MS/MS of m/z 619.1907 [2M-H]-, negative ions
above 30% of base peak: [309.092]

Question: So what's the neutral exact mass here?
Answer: 310.0987
Question: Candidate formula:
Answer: C14H18N2O4S
Question: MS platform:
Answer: Bruker timsTOF Pro 2
Question: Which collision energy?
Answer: 20 eV
Question: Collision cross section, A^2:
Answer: 244.6
